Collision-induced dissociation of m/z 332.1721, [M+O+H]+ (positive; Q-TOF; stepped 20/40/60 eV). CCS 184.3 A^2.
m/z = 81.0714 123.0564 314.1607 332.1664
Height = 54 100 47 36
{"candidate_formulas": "C16H21N5O2 (+1.2 ppm), C10H27Cl2N7 (-1.9 ppm), C13H27F2NO3S (+6.1 ppm); 24 CHNOPSFCl formulas within 10 ppm", "formula": "C16H21N5O2", "precursor_ion": "C16H22N5O3+", "smiles": "CCc1[nH]ncc1C(=O)N1CC2CCCC2(c2nc(C)no2)C1", "name": "5-[(3aR,6aR)-2-(5-ethyl-1H-pyrazole-4-carbonyl)-octahydrocyclopenta[c]pyrrol-3a-yl]-3-methyl-1,2,4-oxadiazole"}
